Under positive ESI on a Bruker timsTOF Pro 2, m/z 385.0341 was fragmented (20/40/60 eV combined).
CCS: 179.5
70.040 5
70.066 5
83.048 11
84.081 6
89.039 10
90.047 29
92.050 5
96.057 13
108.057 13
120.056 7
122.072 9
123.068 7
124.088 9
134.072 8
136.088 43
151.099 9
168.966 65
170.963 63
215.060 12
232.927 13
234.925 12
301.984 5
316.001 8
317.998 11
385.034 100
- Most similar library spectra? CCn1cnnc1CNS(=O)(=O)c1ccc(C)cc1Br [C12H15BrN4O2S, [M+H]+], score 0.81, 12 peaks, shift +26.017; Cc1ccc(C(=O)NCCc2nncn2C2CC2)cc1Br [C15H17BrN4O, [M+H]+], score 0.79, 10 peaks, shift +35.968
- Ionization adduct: [M+H]+
- Composition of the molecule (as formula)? C14H17BrN4O2S
- Write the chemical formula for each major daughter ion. 168.966 C7H6Br+, 136.088 C7H10N3+, 90.047 C7H6+
- Annotation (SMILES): Cc1cc(Br)ccc1S(=O)(=O)N1CCCCC1c1nc[nH]n1
